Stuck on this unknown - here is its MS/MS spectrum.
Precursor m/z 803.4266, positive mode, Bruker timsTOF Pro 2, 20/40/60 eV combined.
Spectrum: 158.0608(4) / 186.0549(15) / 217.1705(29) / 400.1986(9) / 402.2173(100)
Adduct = [2M+H]+
Neutral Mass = 401.2103
Precursor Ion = C50H55N6O4+
Fragments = 402.2173 C25H28N3O2+, 217.1705 C14H21N2+, 186.0549 C11H8NO2+, 158.0608 C10H8NO+
Formula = C25H27N3O2
Rdbe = 14
Groups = amide; tertiary amine; benzene ring; pyridine; pyrrolidine
Smiles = O=C(Cc1cc2ccccc2[nH]c1=O)N1CCC2(CCN(Cc3ccccc3)C2)C1
